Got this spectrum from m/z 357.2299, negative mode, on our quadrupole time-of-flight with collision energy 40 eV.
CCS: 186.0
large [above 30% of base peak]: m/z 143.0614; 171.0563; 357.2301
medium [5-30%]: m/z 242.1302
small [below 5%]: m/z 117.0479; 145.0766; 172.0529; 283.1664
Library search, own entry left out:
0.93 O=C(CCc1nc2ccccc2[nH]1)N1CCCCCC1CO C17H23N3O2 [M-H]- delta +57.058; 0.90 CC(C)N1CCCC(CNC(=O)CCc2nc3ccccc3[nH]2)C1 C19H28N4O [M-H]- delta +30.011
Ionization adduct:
[M-H]-
Neutral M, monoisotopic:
358.2369
Possible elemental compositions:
C20H30N4O2 (+0.8 ppm), C15H33F3N4S (-1.7 ppm), C14H32F2N4O4 (-5.5 ppm), C18H29F3N4 (+7.7 ppm), C16H26N10 (+8.3 ppm); 24 CHNOPSFCl formulas within 10 ppm
What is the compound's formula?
C20H30N4O2
Which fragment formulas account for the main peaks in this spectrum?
242.1302 C14H16N3O-; 171.0563 C10H7N2O-; 143.0614 C9H7N2-
What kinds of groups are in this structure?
amide, tertiary amine, benzene ring, morpholine, imidazole
SMILES:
CC1CN(C(C)(C)CNC(=O)CCc2nc3ccccc3[nH]2)CC(C)O1
